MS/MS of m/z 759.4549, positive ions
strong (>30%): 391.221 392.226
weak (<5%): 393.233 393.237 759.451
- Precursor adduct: [2M+Na]+
- Molecular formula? C20H28N6O
- Instrument: Bruker timsTOF Pro 2
- Which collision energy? 20 eV
- CCS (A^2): 295.1
